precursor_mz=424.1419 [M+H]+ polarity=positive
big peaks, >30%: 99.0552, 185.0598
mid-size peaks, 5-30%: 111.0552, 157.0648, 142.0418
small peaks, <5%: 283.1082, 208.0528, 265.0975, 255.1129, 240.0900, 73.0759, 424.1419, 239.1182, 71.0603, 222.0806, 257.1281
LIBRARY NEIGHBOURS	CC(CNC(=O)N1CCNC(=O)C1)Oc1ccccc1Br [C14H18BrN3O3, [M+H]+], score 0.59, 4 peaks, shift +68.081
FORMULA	C23H22ClN3O3
PRECURSOR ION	C23H23ClN3O3+
FRAGMENTS	283.1082 C16H15N2O3+, 265.0975 C16H13N2O2+, 208.0528 C11H11ClNO+, 185.0598 C12H9O2+, 157.0648 C11H9O+, 142.0418 C7H9ClN+, 111.0552 C5H7N2O+, 99.0552 C4H7N2O+
GROUPS	amide, benzene ring, aryl chloride
SMILES	CC(CC(=O)Nc1cccc(Cl)c1C)=NNC(=O)COc1ccc2ccccc2c1
INSTRUMENT	Orbitrap ID-X
COLLISION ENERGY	NCE 20%
